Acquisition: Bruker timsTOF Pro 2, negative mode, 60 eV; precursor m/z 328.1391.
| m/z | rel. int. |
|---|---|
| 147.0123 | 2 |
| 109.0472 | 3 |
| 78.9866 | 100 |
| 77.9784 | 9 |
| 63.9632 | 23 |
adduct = [M-H]-
formula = C16H24FNO3S
groups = amide, sulfone, benzene ring, aryl fluoride
smiles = CC(C)S(=O)(=O)CC(=O)NC(c1cccc(F)c1)C(C)(C)C
